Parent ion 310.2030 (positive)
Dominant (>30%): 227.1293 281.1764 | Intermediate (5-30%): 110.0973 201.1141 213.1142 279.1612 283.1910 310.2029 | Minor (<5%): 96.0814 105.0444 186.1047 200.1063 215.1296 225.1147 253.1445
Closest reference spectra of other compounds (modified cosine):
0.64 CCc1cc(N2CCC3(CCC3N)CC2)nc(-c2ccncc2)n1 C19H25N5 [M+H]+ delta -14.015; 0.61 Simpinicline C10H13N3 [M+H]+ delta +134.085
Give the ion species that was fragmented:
[M+H]+
Neutral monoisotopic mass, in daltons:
309.1953
Elemental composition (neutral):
C18H23N5
Peak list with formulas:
283.1910 C17H23N4+; 281.1764 C17H21N4+; 279.1612 C17H19N4+; 227.1293 C13H15N4+; 215.1296 C12H15N4+; 213.1142 C12H13N4+; 201.1141 C11H13N4+; 110.0973 C7H12N+
Molecular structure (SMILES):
CCc1cc(N2CCCC3(CNC3)C2)nc(-c2ccncc2)n1
Instrument:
Bruker timsTOF Pro 2
Which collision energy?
40 eV
Collision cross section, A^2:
181.9
